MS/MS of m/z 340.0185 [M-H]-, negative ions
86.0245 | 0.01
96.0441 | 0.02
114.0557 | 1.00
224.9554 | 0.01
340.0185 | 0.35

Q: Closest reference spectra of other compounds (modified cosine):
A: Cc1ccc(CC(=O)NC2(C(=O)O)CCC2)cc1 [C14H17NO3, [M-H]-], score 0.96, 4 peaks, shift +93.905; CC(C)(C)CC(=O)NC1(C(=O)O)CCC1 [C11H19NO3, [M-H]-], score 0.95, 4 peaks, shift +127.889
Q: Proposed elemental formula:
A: C14H16BrNO4
Q: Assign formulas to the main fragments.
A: 114.0557 C5H8NO2-
Q: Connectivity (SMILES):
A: c1c(OC)ccc(Br)c1CC(=O)NC1(C(=O)O)CCC1
Q: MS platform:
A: Bruker timsTOF Pro 2
Q: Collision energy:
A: 20 eV
Q: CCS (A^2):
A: 180.4
